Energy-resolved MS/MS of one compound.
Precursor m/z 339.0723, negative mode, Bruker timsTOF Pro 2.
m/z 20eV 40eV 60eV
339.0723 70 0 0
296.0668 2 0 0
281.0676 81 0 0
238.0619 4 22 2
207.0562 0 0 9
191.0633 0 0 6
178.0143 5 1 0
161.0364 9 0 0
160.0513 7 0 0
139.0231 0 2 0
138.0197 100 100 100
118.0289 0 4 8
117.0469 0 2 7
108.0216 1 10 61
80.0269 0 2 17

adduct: [M-H]-
fragments: 138.0197 C6H4NO3-
formula: C16H12N4O5
smiles: O=C(COc1cccc([N+](=O)[O-])c1)Nc1cccc(-c2nnco2)c1
